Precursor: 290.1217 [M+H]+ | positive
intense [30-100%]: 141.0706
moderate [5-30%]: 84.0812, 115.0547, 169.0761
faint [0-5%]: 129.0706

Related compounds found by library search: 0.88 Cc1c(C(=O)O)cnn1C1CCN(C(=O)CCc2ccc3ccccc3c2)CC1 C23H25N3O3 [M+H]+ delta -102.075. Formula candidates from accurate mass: C16H19NO2S (+2.7 ppm), C8H15F4N5O2 (-6.1 ppm), C11H19F4NOS (+7.2 ppm), C8H18ClF2N5O2 (+9.4 ppm), C7H18F2N5O3P (+10.0 ppm); 28 CHNOPSFCl formulas within 10 ppm. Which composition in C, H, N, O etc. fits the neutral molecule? C16H19NO2S. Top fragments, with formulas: 141.0706 C11H9+; 84.0812 C5H10N+. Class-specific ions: 84.0812 = tetrahydropyridinium (piperidine type). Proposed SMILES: Cc1ccc2cc(S(=O)(=O)N3CCCCC3)ccc2c1. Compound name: 1-[(6-methylnaphthalen-2-yl)sulfonyl]piperidine. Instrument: Bruker timsTOF Pro 2. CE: 40 eV. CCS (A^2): 165.8.
